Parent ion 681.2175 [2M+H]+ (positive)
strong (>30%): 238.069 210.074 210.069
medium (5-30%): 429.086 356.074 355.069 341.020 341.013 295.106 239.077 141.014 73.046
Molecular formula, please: C16H18F2N2O2S
2D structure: c1(F)ccc(F)c(C(=O)N2CCCC2C(=O)N2CCSCC2)c1
Which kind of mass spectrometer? Bruker timsTOF Pro 2
Which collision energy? 40 eV
Collision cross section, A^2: 241.3
